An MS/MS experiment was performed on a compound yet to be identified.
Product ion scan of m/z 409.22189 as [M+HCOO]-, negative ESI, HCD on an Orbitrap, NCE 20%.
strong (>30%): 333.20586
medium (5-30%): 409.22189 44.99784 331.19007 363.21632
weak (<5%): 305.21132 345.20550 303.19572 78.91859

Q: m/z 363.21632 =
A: C21H31O5-
Q: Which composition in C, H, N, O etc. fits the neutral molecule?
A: C21H32O5
Q: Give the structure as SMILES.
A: CC12CCC(O)CC1CCC1C2C(=O)CC2(C)C1CCC2(O)C(=O)CO
Q: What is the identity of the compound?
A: Tetrahydrocortisone
